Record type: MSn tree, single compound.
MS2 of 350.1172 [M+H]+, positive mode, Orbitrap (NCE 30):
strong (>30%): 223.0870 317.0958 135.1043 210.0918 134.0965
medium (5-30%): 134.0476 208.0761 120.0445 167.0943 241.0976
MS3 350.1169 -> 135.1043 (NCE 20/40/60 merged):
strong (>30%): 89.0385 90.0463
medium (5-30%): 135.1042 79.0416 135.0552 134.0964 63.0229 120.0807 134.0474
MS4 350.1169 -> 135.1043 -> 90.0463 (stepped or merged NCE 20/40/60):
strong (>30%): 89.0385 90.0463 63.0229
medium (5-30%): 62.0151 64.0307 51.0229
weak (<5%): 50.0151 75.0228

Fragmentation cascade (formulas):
C16H20N3O4S+ -(C7H7N2O4S)-> C9H13N+ -(C2H7N)-> C7H6+
1. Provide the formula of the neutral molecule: C16H19N3O4S
2. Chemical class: Benzenesulfonamides
3. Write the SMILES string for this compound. CN(C)Cc1ccc(S(=O)(=O)n2ccc(C=CC(=O)NO)c2)cc1
4. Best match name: Resminostat
